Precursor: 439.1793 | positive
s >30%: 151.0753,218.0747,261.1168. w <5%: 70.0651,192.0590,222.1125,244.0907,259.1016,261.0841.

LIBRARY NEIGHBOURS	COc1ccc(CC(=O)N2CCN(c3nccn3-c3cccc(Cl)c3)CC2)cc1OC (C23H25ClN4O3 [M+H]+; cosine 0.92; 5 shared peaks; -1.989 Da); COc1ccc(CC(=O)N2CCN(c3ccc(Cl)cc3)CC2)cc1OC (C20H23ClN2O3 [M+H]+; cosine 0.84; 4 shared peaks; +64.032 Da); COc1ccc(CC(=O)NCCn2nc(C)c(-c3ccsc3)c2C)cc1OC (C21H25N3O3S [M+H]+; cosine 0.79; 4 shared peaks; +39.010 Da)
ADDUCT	[M+H]+
NEUTRAL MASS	438.1726
FORMULA	C23H26N4O3S
FRAGMENTS	261.1168 C13H17N4S+; 259.1016 C13H15N4S+; 244.0907 C13H14N3S+; 222.1125 C12H16NO3+; 218.0747 C11H12N3S+; 192.0590 C9H10N3S+; 151.0753 C9H11O2+
GROUPS	amide, methoxy, benzene ring, pyridine, piperazine, thiazole
NAME	2-(3,4-DIMETHOXYPHENYL)-1-{4-[5-(4-METHYL-1,3-THIAZOL-2-YL)PYRIDIN-2-YL]PIPERAZIN-1-YL}ETHAN-1-ONE
SMILES	COc1ccc(CC(=O)N2CCN(c3ccc(-c4nc(C)cs4)cn3)CC2)cc1OC
INSTRUMENT	Orbitrap ID-X
COLLISION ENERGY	NCE 45%
